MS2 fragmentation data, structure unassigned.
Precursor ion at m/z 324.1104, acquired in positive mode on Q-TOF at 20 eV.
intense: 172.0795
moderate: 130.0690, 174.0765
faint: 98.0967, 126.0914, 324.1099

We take [M+H]+, so the intact neutral weighs 324.1104 - 1.0073 = 323.1031 Da.
Of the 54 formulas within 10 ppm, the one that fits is C11H16F3N5OS (+1.1 ppm, RDBE 5).
Fragment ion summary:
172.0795 C8H14NOS+, loss of C3H3F3N4
130.0690 C6H12NS+, loss of C5H5F3N4O
126.0914 C7H12NO+, loss of C4H5F3N4S
For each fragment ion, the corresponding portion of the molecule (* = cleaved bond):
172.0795 *SCC(=O)N1CCC(C)CC1
126.0914 *C(=O)N1CCC(C)CC1
Match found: C11H16F3N5OS / CC1CCN(C(=O)CSc2nnnn2CC(F)(F)F)CC1
